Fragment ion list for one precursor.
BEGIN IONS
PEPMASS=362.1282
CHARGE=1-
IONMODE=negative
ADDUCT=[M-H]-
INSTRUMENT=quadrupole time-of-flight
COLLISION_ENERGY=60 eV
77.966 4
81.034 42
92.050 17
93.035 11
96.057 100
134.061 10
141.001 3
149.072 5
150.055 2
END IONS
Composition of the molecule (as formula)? C16H21N5O3S. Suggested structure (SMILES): CCc1nc2n(n1)CCCC2NS(=O)(=O)c1ccc(C(=O)NC)cc1.
